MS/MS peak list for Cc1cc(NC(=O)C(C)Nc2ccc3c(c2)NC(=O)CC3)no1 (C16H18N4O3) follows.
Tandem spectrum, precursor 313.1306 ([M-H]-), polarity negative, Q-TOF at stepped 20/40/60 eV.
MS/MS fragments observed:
| Ion m/z | Rel. Int. | Ion |
| ---: | ---: | ---: |
| 97.0410 | 25 | C4H5N2O- |
| 187.0872 | 6 | C11H11N2O- |
| 198.0672 | 5 | C11H8N3O- |
| 200.0825 | 5 | C11H10N3O- |
| 241.0860 | 33 |  |
| 257.1047 | 7 | C13H13N4O2- |
| 270.1154 | 3 |  |
| 271.1200 | 100 | C14H15N4O2- |
| 313.1309 | 30 | C16H17N4O3- |
Ion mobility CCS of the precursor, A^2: 185.6
